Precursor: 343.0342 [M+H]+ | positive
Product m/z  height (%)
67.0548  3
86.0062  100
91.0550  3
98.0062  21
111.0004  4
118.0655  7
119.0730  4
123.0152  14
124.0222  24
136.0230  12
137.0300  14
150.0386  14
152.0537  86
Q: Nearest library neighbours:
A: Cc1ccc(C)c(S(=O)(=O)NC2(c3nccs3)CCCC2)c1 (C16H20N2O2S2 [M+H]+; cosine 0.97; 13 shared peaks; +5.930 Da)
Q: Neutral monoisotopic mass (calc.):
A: 342.0263
Q: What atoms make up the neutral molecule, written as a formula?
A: C14H15ClN2O2S2
Q: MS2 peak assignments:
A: 152.0537 C8H10NS+, 124.0222 C6H6NS+, 86.0062 C3H4NS+
Q: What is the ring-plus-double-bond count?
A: 8
Q: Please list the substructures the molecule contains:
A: sulfonamide; benzene ring; thiazole; aryl chloride
Q: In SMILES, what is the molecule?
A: O=S(=O)(NC1(c2nccs2)CCCC1)c1ccc(Cl)cc1
Q: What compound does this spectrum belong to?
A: 4-chloro-N-[1-(1,3-thiazol-2-yl)cyclopentyl]benzene-1-sulfonamide
Q: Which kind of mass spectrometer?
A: Bruker timsTOF Pro 2
Q: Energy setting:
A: 60 eV
Q: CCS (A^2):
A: 171.7
